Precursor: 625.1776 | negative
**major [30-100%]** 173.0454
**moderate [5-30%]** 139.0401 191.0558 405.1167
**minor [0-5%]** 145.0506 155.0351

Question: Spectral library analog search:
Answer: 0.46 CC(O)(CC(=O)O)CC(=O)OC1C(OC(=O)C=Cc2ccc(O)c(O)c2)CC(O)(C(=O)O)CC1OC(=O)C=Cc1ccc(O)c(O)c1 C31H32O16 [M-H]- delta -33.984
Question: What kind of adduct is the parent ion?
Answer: [M+HCOO]-
Question: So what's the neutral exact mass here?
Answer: 580.1792
Question: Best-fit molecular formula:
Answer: C27H32O14
Question: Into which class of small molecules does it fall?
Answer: Carbohydrates and carbohydrate conjugates
Question: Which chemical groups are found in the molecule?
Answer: ester; phenol; alcohol; glycoside; benzene ring
Question: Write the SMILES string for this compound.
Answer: OC1(C(=O)OCc2cc(O)ccc2OC2OC(COC(=O)c3ccccc3)C(O)C(O)C2O)C(O)CCC(O)C1O
Question: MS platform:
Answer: Orbitrap ID-X
Question: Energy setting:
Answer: 20% (normalized)
